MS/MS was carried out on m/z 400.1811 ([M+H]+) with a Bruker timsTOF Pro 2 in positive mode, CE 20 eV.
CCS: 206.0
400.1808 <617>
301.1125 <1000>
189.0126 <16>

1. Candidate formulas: C20H25N5O2S (+2.3 ppm), C16H25N5O7 (-3.9 ppm), C13H27F5N3O3P (+7.0 ppm), C12H24ClF2N9O2 (+7.2 ppm), C20H28F2NO3P (-9.2 ppm); 92 CHNOPSFCl formulas within 10 ppm
2. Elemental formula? C20H25N5O2S
3. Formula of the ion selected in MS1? C20H26N5O2S+
4. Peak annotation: 301.1125 C15H17N4OS+
5. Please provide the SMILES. CC(C(=O)N1CCCC1)N1CCN(C(=O)c2cnc(-c3ccccn3)s2)CC1
